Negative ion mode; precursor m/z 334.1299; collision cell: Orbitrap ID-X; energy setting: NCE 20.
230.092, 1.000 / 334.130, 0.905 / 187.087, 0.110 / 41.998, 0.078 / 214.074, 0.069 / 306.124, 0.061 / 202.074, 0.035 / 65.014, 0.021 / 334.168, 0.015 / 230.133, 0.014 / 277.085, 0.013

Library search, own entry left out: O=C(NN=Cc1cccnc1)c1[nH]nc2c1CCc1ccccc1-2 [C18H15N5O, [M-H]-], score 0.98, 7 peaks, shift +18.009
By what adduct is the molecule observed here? [M-H]-
Identify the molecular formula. C18H17N5O2
IHD? 13
Connectivity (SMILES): C(=O)(NN=Cc1cccnc1)c1cc(-c2cccc(OCC)c2)n[nH]1
